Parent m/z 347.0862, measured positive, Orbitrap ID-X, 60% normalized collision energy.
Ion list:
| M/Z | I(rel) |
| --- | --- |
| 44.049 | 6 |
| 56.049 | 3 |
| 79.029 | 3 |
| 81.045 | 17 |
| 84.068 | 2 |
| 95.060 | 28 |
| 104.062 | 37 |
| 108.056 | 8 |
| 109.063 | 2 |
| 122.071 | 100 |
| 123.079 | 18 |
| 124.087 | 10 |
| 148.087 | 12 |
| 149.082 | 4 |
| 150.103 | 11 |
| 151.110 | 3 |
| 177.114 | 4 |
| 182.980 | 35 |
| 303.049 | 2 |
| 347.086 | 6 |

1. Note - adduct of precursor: [M+H]+
2. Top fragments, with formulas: 182.980 C8H8Br+; 150.103 C8H12N3+; 148.087 C8H10N3+; 123.079 C6H9N3+; 122.071 C6H8N3+; 104.062 C8H8+; 95.060 C5H7N2+; 81.045 C4H5N2+
3. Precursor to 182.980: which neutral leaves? C8H12N4
4. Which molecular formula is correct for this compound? C16H19BrN4
5. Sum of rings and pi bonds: 9
6. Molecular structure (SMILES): Brc1ccc(CCN2CCN(c3ccncn3)CC2)cc1
